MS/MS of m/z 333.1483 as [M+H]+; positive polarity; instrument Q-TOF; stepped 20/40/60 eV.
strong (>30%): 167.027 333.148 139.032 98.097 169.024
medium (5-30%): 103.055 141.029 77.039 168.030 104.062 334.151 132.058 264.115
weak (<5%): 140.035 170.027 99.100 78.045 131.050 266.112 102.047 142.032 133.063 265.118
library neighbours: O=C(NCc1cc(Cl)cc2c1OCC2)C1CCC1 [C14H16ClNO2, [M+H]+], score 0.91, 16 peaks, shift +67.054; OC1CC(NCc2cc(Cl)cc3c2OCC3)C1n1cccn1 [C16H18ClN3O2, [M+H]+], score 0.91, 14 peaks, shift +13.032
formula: C17H21ClN4O
diagnostic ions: 77.039 = phenyl
groups: tertiary amine; benzene ring; piperidine; aryl chloride
smiles: Clc1cc2c(c(CN3CCC(Cn4ccnn4)CC3)c1)OCC2
